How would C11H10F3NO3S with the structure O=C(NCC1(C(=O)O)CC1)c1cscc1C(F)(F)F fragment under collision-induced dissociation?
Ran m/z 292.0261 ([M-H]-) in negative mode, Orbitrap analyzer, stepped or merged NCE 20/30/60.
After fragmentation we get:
| m/z | rel. int. | ion |
|---|---|---|
| 41.998 | 313 | CNO- |
| 56.980 | 34 |  |
| 80.980 | 194 | C4HS- |
| 110.971 | 58 | C5FS- |
| 130.977 | 101 | C5HF2S- |
| 140.035 | 148 |  |
| 150.983 | 434 | C5H2F3S- |
| 193.989 | 20 | C6H3F3NOS- |
| 292.026 | 999 | C11H9F3NO3S- |
